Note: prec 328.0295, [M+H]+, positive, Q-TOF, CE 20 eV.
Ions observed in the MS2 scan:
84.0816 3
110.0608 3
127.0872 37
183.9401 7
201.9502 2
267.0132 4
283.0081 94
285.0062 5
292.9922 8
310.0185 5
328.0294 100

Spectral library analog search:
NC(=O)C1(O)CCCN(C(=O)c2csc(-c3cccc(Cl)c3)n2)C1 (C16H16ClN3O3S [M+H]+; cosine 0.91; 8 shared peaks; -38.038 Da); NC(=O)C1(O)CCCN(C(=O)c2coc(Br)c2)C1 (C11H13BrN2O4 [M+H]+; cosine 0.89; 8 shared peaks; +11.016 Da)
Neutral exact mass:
327.0219
What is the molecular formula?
C12H14BrN3O3
Determine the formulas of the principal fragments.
310.0185 C12H13BrN3O2+, 292.9922 C12H10BrN2O2+, 283.0081 C11H12BrN2O2+, 267.0132 C11H12BrN2O+, 183.9401 C6H3BrNO+, 127.0872 C6H11N2O+, 84.0816 C5H10N+
Output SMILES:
NC(=O)C1(O)CCCN(C(=O)c2ccc(Br)cn2)C1
